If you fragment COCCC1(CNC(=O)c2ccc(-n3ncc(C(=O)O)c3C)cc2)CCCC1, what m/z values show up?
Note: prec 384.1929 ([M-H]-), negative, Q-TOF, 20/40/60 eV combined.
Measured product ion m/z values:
Dominant, >30%	340.2044 [C20H26N3O2-]	384.1934 [C21H26N3O4-]	275.1779
Intermediate, 5-30%	92.0512 [C6H6N-]	157.0772 [C10H9N2-]	156.0693 [C10H8N2-]	308.1778 [C19H22N3O-]
Minor, <5%	212.0830 [C12H10N3O-]
CCS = 216.4
